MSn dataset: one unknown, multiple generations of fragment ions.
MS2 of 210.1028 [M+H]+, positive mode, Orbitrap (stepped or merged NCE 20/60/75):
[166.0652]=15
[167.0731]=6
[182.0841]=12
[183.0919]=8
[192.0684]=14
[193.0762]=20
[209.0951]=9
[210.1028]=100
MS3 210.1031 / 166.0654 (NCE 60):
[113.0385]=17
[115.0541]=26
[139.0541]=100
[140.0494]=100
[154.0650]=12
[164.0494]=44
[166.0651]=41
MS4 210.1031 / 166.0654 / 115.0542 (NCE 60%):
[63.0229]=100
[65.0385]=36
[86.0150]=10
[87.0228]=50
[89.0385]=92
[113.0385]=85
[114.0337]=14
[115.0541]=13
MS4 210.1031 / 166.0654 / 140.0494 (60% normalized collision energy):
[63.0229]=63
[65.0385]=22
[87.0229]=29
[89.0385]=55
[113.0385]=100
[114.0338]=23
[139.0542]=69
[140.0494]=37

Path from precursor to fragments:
C13H12N3+, minus CH4N2 gives C12H8N+, minus C3HN gives C9H7+
C13H12N3+, minus CH4N2 gives C12H8N+, minus C2H2 gives C10H6N+
Q: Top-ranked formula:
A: C13H11N3
Q: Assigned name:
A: Proflavine
Q: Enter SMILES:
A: c1(N)ccc2cc3ccc(N)cc3nc2c1
